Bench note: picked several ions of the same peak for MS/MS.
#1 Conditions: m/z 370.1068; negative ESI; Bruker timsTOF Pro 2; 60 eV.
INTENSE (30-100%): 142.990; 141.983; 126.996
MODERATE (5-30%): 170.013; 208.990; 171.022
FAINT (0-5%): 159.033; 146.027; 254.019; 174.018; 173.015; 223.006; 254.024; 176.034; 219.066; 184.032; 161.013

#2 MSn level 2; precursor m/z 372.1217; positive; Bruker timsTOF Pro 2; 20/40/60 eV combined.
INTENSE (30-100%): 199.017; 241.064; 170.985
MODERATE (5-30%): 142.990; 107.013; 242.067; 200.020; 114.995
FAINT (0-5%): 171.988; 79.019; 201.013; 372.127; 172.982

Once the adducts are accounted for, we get 371.1141 from 370.1068 as [M-H]-, 371.1144 from 372.1217 as [M+H]+.
{"formula": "C17H22ClNO6", "fragments": "from the [M-H]- precursor, 208.990 C9H4ClNO3-, 171.022 C8H8ClO2-, 159.033 C9H5NO2-", "smiles": "CCCOc1c(Cl)cc(C(=O)N2CCOCC2C(=O)O)cc1OCC"}
